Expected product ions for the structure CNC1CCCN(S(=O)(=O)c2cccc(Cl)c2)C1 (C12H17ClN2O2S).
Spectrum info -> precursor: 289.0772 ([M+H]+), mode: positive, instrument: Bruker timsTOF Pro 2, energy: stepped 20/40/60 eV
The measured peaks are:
74.0161  3
75.0235  8
111.0001  94
139.0064  4
174.9623  26
203.9887  27
258.0361  100
289.0781  52
